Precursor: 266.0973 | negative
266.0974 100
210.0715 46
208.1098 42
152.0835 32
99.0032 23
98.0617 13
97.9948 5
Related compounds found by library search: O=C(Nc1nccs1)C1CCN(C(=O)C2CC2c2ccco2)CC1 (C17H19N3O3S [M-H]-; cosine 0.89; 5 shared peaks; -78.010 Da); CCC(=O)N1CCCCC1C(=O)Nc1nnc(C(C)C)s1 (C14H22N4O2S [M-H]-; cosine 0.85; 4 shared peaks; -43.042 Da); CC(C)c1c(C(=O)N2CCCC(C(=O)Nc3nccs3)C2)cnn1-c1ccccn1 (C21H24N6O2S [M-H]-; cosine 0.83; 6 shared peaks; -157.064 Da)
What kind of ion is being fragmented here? [M-H]-
So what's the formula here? C12H17N3O2S
Resolved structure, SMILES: CCC(=O)N1CCCC(C(=O)Nc2nccs2)C1
What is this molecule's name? 1-propanoyl-N-(1,3-thiazol-2-yl)piperidine-3-carboxamide
Instrument: Bruker timsTOF Pro 2
Collision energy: stepped 20/40/60 eV
CCS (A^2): 163.6
